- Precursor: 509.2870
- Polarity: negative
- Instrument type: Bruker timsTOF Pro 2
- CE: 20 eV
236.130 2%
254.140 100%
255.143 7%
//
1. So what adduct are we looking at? [2M-H]-
2. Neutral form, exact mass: 255.1471
3. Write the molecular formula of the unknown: C13H21NO4
4. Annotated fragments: 254.140 C13H20NO4-
5. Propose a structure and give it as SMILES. O=C(O)C1CCCC(C(=O)NCC2(CO)CC2)C1
